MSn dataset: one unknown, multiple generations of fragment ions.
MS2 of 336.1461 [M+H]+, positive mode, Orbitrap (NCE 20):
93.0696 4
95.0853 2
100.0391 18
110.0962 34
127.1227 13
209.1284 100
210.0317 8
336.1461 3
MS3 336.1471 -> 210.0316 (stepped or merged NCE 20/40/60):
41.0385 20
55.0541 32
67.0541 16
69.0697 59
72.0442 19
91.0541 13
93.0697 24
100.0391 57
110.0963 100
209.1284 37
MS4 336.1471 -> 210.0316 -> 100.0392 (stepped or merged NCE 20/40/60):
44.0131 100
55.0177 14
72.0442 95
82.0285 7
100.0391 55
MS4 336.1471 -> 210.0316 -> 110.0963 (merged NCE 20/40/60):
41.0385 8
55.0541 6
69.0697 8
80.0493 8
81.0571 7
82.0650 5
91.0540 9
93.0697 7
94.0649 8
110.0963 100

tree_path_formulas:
C17H23ClN3O2+ -(C7H14N2)-> C10H9ClNO2+ -(C6H3Cl)-> C4H6NO2+
Formula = C17H22ClN3O2
Smiles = CCC1CCCC1=NNC(=O)CCC(=O)Nc1ccccc1Cl
